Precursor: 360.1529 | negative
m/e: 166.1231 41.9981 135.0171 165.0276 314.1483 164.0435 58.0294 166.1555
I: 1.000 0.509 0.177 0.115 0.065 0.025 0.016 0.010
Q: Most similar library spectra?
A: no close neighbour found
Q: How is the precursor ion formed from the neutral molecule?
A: [M+HCOO]-
Q: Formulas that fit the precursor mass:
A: C18H19F2N3 (0.0 ppm), C8H17F4N9 (+1.2 ppm), C13H17N9O (-2.9 ppm), C15H20F3N3O (-3.6 ppm); 14 CHNOPSFCl formulas within 5 ppm
Q: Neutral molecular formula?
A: C15H20F3N3O
Q: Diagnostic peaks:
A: 41.9981 = cyanate
Q: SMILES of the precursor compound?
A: O=C(NCc1ncc(C(F)(F)F)[nH]1)C1CC1C1CCCCC1
Q: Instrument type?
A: Orbitrap ID-X
Q: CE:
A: 60% (normalized)
